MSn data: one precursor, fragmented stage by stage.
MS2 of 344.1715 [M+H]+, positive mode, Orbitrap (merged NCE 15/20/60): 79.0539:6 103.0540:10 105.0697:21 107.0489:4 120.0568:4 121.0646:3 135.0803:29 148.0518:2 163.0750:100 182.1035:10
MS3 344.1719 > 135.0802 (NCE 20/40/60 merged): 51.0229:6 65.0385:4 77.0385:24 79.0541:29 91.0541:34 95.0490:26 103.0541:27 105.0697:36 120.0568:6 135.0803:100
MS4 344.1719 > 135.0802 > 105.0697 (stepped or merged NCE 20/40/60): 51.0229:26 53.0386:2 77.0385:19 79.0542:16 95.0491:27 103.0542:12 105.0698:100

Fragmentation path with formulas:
C17H22N5O3+ -(C8H11N5O2)-> C9H11O+ -(CH2O)-> C8H9+
{"formula": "C17H21N5O3", "smiles": "COc1ccc2c(c1)C(n1cc(CN3CCNC(=O)C3)nn1)CCO2"}
